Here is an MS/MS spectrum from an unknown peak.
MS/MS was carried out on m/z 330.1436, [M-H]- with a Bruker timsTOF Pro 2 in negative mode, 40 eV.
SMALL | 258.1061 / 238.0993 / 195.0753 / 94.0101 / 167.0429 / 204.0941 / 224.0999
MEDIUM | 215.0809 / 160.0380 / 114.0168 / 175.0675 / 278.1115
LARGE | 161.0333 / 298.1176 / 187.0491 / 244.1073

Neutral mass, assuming [M-H]-: 330.1436 + 1.0073 = 331.1509 Da.
Mass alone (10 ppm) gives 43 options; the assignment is C15H20F3N3O2, error +0.3 ppm, RDBE 6.
Candidate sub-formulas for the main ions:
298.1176 C14H15F3N3O-, loss of methanol (CH4O)
244.1073 C11H13F3N3-, loss of C4H6O2
215.0809 C10H10F3N2-, loss of C5H9NO2
187.0491 C8H6F3N2-, loss of C7H13NO2
175.0675 C10H8FN2-, loss of C5H11F2NO2
161.0333 C6H4F3N2-, loss of C9H15NO2
160.0380 C7H5F3N-, loss of C8H14N2O2
Conclusion: 3-methoxy-1-(4-{[5-(trifluoromethyl)pyridin-2-yl]amino}piperidin-1-yl)propan-1-one, C15H20F3N3O2, COCCC(=O)N1CCC(Nc2ccc(C(F)(F)F)cn2)CC1.
